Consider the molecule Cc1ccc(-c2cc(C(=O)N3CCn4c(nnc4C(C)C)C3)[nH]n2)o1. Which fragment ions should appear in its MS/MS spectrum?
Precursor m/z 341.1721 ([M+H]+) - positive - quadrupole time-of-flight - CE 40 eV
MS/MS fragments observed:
strong (>30%): 175.051 [C9H7N2O2+] 167.129 [C8H15N4+]
medium (5-30%): 120.045 119.049 124.087 [C6H10N3+]
weak (<5%): 341.173 [C17H21N6O2+] 133.040 [C7H5N2O+] 105.045 [C6H5N2+]
